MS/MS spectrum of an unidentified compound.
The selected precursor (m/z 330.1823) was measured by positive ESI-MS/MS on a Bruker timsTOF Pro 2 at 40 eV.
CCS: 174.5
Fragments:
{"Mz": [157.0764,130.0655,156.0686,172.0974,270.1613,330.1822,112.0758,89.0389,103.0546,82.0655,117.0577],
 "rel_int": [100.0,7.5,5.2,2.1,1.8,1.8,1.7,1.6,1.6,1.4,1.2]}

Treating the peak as [M+H]+ leaves a neutral of 330.1823 - 1.0073 = 329.1750 Da.
With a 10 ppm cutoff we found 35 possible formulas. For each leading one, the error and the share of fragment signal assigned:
C16H28NO4P -1.7 ppm, 94%
C18H23N3O3 +3.3 ppm, 100%
C16H20FN7 -4.2 ppm, 100%
Coverage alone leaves C18H23N3O3 and C16H20FN7 tied. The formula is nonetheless C18H23N3O3 (+3.3 ppm, RDBE 9).
Explaining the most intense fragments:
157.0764 C10H9N2+, loss of C8H15NO3
156.0686 C10H8N2+, loss of C8H16NO3
130.0655 C9H8N+, loss of C9H16N2O3
Rough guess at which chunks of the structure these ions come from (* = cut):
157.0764 *Cc1cccc(-n2cccn2)c1
156.0686 *Cc1cccc(-n2cccn2)c1
Formula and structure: C18H23N3O3; c1(CN2CCC(C(O)C(=O)OC)CC2)cccc(-n2cccn2)c1
